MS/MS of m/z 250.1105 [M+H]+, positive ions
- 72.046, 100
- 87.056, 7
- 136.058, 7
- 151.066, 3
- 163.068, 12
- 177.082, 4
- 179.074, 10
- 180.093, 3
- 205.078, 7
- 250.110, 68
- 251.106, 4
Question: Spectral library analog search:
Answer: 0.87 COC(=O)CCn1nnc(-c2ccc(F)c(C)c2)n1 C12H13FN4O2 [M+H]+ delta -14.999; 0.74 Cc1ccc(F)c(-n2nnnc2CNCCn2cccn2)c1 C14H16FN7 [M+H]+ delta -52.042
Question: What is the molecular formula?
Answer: C11H12FN5O
Question: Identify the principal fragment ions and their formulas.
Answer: 179.074 C8H8FN4+; 72.046 C3H6NO+
Question: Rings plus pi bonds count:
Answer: 8
Question: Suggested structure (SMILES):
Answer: Cc1cc(-c2nnn(CCC(N)=O)n2)ccc1F
Question: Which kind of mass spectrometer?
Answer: Bruker timsTOF Pro 2
Question: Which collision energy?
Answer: 20 eV
